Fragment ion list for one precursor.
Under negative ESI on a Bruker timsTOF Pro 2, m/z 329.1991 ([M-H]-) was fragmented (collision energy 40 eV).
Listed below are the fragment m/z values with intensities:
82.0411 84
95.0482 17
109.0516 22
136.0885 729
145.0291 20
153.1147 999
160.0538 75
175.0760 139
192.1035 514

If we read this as [M-H]-, the neutral should be 329.1991 + 1.0073 = 330.2064 Da.
Within 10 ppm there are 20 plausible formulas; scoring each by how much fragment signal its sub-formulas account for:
C11H26N10S +0.3 ppm, 100%
C15H27FN4O3 -1.0 ppm, 94%
C18H26N4O2 +2.4 ppm, 100%
C13H27ClN8 +5.0 ppm, 100%
C11H23FN10O +7.1 ppm, 97%
Although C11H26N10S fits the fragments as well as C18H26N4O2 does, the formula is C18H26N4O2 (+2.4 ppm, RDBE 8).
Diagnostic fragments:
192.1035 C11H14NO2-, loss of C7H11N3
175.0760 C11H11O2-, loss of C7H14N4
153.1147 C7H13N4-, loss of C11H12O2
136.0885 C7H10N3-, loss of C11H15NO2
82.0411 C3H4N3-, loss of C15H21NO2
Observed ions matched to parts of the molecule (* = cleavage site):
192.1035 *NC(=O)CC(C)c1cccc(OC)c1
175.0760 *C(=O)CC(C)c1cccc(OC)c1
153.1147 *NC(c1nnc(C)[nH]1)C(C)C
136.0885 *C(c1nnc(C)[nH]1)C(C)C
Spectrum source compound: c1ccc(OC)cc1C(C)CC(=O)NC(c1nnc(C)[nH]1)C(C)C, C18H26N4O2.
